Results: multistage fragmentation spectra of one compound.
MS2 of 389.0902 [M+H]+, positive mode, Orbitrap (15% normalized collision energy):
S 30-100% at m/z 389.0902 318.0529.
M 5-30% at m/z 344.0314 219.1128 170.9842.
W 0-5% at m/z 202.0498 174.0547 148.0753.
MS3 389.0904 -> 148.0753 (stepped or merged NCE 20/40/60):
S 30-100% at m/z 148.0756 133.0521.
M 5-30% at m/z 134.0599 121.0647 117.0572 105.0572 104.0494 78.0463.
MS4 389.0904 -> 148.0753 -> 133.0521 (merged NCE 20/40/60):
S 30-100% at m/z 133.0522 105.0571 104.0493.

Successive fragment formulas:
C19H18ClN2O5+ -(C10H8ClNO4)-> C9H10NO+ -(CH3)-> C8H7NO+
{"formula": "C19H17ClN2O5", "smiles": "CCNC(=O)c1noc(-c2cc(Cl)c(O)cc2O)c1-c1ccc(OC)cc1"}
